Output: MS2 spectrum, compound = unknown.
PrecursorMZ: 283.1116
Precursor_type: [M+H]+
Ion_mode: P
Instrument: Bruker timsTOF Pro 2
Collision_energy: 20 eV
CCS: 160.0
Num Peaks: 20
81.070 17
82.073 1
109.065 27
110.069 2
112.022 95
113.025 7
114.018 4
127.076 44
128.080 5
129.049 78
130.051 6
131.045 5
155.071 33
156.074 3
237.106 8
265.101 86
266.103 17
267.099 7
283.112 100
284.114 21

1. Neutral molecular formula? C13H18N2O3S
2. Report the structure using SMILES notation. Cc1csc(CNC(=O)C2CCCC(C(=O)O)C2)n1
